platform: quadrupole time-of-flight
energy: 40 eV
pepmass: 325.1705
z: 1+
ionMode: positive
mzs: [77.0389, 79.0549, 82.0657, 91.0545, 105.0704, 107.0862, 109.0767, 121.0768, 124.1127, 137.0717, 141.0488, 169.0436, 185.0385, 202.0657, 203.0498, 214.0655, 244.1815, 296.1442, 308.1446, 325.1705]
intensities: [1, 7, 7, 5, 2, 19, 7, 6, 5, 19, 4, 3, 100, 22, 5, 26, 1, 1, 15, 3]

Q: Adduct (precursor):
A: [M+H]+
Q: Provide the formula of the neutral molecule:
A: C15H24N4O2S
Q: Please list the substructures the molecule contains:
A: primary amine; sulfonamide; piperidine; imidazole
Q: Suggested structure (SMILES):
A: NCC12CCC(CC1)CN2S(=O)(=O)c1cn2c(n1)CCCC2
